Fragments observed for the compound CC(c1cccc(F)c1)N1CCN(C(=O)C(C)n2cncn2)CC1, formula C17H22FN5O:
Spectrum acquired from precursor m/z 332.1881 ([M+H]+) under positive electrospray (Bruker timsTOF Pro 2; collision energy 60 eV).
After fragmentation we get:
77.0397 32
84.0818 4 C5H10N+
85.0772 8 C4H9N2+
87.0923 3 C4H11N2+
95.0298 3 C6H4F+
97.0454 3 C6H6F+
101.0391 2 C8H5+
102.0468 4
103.0550 100
113.1078 16 C6H13N2+
121.0455 3 C8H6F+
123.0610 38 C8H8F+
CCS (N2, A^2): 174.4
